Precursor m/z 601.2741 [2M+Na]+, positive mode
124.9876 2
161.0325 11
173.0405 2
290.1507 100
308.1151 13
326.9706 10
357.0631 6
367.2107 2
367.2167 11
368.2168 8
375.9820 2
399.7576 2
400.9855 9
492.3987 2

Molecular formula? C15H19N3O3. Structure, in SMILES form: CC1CN(C(=O)c2cc(-c3ccoc3)n[nH]2)CC1(C)CO. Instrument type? Bruker timsTOF Pro 2. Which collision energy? stepped 20/40/60 eV. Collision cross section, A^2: 292.5.
